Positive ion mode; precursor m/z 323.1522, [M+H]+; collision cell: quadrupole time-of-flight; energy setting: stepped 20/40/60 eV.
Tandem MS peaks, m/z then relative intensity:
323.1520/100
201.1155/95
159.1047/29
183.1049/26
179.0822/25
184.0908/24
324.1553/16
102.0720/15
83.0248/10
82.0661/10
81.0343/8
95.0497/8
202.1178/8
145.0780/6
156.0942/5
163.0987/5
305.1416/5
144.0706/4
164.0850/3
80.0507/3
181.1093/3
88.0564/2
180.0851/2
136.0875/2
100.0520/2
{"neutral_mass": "322.1441", "precursor_ion": "C15H20FN4O3+", "fragments": "305.1416 C15H18FN4O2+, 201.1155 C8H14FN4O+, 183.1049 C8H12FN4+, 159.1047 C6H12FN4+, 156.0942 C7H11FN3+, 145.0780 C6H10FN2O+, 102.0720 C5H9FN+, 82.0661 C5H8N+", "neutral_losses": "H2O (water) to 305.1416", "formula": "C15H19FN4O3", "rdbe": "8", "groups": "amide; pyrrolidine; furan", "smiles": "Cc1nnc(N2CC(F)CC2CNC(=O)CCc2ccoc2)o1"}
